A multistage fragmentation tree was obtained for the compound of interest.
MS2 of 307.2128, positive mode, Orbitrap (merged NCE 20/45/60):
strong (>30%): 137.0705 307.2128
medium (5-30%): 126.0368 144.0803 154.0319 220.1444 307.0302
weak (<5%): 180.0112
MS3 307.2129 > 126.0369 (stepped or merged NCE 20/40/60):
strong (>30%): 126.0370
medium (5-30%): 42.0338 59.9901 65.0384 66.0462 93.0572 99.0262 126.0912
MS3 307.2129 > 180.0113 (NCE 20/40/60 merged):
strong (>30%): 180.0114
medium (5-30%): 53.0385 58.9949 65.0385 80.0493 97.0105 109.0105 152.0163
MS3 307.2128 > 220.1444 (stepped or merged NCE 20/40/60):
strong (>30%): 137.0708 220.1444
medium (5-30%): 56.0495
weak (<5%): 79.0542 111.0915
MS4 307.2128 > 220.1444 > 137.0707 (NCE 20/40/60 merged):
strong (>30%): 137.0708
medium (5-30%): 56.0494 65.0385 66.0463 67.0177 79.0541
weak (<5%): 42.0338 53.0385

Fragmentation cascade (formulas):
C16H27N4O2+ -(C4H9NO)-> C12H18N3O+ -(C5H9N)-> C7H9N2O+
- Precursor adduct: [M+H]+
- Top-ranked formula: C16H26N4O2
- Inferred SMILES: Cc1nn(C)c(C)c1C(=O)NCC1(N2CCOCC2)CCC1
